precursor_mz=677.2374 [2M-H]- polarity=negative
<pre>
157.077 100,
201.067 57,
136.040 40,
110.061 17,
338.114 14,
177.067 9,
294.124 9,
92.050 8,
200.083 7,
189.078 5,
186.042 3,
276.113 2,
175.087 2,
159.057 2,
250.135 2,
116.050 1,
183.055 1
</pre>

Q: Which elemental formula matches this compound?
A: C18H17N3O4
Q: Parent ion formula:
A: C36H33N6O8-
Q: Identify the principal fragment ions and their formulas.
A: 201.067 C11H9N2O2-; 157.077 C10H9N2-; 136.040 C7H6NO2-
Q: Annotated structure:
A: Cc1oc(CNC(=O)c2cnn(-c3ccccc3)c2C)cc1C(=O)O
Q: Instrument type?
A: Bruker timsTOF Pro 2
Q: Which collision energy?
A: 60 eV
Q: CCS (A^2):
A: 261.3
